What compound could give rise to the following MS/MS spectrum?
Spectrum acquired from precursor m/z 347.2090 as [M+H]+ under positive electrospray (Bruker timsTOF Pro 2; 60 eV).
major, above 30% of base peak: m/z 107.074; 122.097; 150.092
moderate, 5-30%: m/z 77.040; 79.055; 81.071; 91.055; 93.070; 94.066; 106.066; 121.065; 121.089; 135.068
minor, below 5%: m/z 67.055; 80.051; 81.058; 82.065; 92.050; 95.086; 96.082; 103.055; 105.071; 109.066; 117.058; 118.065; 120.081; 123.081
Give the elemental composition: C18H26N4O3. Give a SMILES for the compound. COc1cc(C)c(CN2CCCC(O)(Cc3nc(C)no3)C2)c(C)n1.
